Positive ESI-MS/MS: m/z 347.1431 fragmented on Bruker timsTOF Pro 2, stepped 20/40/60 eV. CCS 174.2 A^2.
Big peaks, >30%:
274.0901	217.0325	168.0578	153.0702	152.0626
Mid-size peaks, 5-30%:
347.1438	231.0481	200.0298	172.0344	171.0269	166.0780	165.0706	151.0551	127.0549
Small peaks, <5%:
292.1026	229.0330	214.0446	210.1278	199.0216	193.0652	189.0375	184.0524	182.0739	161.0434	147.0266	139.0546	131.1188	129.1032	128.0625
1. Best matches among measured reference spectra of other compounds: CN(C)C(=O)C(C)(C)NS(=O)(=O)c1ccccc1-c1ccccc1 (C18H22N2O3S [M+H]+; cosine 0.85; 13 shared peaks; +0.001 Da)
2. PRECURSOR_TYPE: [M+H]+
3. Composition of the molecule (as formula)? C18H22N2O3S
4. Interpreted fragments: 274.0901 C15H16NO2S+, 231.0481 C13H11O2S+, 217.0325 C12H9O2S+, 200.0298 C12H8OS+, 171.0269 C11H7S+, 153.0702 C12H9+, 152.0626 C12H8+, 151.0551 C12H7+
5. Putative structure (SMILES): c1cccc(S(=O)(=O)N(CC)CC(=O)NCC)c1-c1ccccc1
